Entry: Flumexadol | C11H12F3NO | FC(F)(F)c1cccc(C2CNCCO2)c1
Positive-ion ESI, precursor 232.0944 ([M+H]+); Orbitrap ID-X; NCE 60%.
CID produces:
[45.0335,34] C2H5O+
[91.0541,13] C7H7+
[109.0447,12] C7H6F+
[117.0573,18] C8H7N+
[121.0448,12] C8H6F+
[128.0620,19] C10H8+
[130.0652,30] C9H8N+
[133.0448,100] C9H6F+
[141.0511,57] C8H7F2+
[144.0810,12] C10H10N+
[148.0558,33] C9H7FN+
[151.0355,23] C9H5F2+
[153.0512,20] C9H7F2+
[159.0419,78] C8H6F3+
[165.0513,18] C10H7F2+
[166.0465,42] C9H6F2N+
[168.0623,34] C9H8F2N+
[177.0514,38] C11H7F2+
[187.0608,22] C9H8F3N+
[198.0529,12] C10H7F3N+
